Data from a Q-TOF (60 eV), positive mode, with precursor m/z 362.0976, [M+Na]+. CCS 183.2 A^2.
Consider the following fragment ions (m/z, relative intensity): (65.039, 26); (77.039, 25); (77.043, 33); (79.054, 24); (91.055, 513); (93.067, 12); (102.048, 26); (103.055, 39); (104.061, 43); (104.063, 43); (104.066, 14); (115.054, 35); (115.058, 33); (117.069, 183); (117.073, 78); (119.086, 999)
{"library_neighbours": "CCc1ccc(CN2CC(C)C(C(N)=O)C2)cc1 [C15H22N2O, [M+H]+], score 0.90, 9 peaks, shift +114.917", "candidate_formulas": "C11H22Cl2F3N3O (-2.4 ppm), C15H21N3O2S2 (+2.5 ppm), C15H18FN3O3S (+9.1 ppm); 70 CHNOPSFCl formulas within 10 ppm", "formula": "C15H21N3O2S2", "precursor_ion": "C15H21N3NaO2S2+", "groups": "sulfone; benzene ring", "smiles": "C(c1c(C)cccc1C)S(=O)(=O)c1nnc(NCC(C)C)s1"}
